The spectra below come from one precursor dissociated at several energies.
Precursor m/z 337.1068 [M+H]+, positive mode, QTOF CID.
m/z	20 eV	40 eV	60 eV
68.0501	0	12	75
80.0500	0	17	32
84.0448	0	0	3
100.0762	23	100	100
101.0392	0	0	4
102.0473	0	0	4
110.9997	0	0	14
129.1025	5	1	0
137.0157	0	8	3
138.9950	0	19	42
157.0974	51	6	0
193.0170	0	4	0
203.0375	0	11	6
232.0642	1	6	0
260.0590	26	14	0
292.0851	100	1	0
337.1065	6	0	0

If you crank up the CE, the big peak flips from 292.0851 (C14H15ClN3O2+) to 100.0762 (C5H10NO+).
1. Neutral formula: C15H17ClN4O3
2. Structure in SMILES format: COC1CC(C(N)=O)N(Cc2nnc(-c3ccccc3Cl)o2)C1
